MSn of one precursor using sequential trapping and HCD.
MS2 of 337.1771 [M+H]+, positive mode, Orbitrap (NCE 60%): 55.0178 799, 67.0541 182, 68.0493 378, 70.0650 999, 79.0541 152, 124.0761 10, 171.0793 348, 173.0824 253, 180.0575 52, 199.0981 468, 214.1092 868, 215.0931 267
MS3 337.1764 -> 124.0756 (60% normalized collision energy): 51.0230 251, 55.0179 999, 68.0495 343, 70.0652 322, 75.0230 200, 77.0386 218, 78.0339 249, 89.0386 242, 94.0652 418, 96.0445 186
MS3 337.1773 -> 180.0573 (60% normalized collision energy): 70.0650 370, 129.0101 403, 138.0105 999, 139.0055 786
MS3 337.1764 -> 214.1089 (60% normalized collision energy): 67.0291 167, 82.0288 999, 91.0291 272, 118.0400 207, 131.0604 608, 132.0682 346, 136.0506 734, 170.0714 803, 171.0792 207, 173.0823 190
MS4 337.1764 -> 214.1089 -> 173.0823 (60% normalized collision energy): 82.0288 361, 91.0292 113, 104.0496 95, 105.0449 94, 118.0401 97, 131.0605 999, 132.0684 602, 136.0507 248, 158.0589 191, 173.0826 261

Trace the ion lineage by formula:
C18H21N6O+ -(C7H9NO)-> C11H12N5+ -(C2H3N)-> C9H9N4+
{"formula": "C18H20N6O", "smiles": "n1oc(C2CC23CCNC3)nc1-c1ccc(-n2nc(C)cc2C)nc1"}
